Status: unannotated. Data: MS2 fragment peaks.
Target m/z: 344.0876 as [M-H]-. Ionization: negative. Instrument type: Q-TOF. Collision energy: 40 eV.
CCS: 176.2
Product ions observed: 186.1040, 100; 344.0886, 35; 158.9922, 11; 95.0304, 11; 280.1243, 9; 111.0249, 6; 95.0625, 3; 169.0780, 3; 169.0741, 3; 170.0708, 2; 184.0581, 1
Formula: C17H16FN3O2S
Smiles: Cc1cc(C)n(-c2ccccc2NS(=O)(=O)c2cccc(F)c2)n1
